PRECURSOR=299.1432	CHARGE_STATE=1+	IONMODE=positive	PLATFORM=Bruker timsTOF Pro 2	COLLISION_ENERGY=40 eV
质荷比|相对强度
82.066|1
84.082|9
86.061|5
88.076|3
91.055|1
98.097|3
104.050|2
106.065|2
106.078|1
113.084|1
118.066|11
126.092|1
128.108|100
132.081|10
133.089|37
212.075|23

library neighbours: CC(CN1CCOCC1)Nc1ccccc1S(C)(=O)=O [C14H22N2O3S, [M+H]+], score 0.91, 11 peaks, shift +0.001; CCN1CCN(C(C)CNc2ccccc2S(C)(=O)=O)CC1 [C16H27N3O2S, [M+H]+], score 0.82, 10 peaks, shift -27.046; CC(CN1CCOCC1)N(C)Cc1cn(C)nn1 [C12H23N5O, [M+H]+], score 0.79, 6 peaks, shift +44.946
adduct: [M+H]+
formula: C14H22N2O3S
fragments: 212.075 C10H14NO2S+, 133.089 C9H11N+, 132.081 C9H10N+, 128.108 C7H14NO+, 118.066 C8H8N+, 98.097 C6H12N+, 86.061 C4H8NO+, 84.082 C5H10N+
smiles: CC(CN1CCOCC1)Nc1ccc(S(C)(=O)=O)cc1
name: 4-methanesulfonyl-N-[1-(morpholin-4-yl)propan-2-yl]aniline
